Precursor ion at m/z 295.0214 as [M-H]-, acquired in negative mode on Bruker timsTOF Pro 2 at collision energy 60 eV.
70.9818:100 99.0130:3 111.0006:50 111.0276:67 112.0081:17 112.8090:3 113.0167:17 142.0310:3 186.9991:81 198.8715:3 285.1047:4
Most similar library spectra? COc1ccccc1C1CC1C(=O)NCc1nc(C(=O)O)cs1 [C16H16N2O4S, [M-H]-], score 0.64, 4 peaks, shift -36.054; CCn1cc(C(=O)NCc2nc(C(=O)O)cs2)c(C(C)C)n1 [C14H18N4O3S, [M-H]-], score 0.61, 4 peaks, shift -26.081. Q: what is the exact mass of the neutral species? 296.0289. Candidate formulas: C12H12N2O3S2 (-0.9 ppm), C7H15F2O6PS (-2.8 ppm), C10H3F3N6O2 (+5.8 ppm), C9H14Cl2N4OS (+7.2 ppm), C7H14ClFO9 (-8.0 ppm); 76 CHNOPSFCl formulas within 10 ppm. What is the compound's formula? C12H12N2O3S2. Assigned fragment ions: 113.0167 C4H5N2S-, 111.0276 C6H7S-, 111.0006 C4H3N2S-. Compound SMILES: CCc1ccc(C(=O)NCc2nc(C(=O)O)cs2)s1.
